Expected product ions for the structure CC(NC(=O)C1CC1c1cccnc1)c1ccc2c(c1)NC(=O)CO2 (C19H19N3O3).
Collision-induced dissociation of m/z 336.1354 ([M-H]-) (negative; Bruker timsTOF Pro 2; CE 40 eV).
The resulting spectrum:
118.067:2[C8H8N-] 144.045:19[C9H6NO-] 144.051:3 146.061:100[C9H8NO-] 161.072:9[C9H9N2O-] 174.056:92[C10H8NO2-] 336.137:3[C19H18N3O3-]
